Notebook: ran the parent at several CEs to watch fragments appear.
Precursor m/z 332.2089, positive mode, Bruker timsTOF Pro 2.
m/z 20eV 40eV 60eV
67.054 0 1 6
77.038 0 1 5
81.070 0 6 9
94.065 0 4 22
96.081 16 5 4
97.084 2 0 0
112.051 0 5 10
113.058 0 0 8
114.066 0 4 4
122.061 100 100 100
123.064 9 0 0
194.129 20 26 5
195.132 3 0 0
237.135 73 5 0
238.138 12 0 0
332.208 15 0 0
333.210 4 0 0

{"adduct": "[M+H]+", "fragments": "237.135 C11H17N4O2+; 194.129 C10H16N3O+; 122.061 C7H8NO+; 112.051 C4H6N3O+; 96.081 C6H10N+; 94.065 C6H8N+", "formula": "C17H25N5O2", "smiles": "Cc1ccc(C(=O)NC2CCCCC2Cc2n[nH]c(=O)n2C)n1C"}
